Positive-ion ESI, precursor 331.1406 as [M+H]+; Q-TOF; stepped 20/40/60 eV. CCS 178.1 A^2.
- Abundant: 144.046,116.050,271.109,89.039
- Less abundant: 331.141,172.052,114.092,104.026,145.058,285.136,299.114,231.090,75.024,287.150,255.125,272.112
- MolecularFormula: C16H18N4O4
- Report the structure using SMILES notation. O(C)CC1(C(=O)O)CCCN1C(=O)c1ccc(-n2ccnn2)cc1
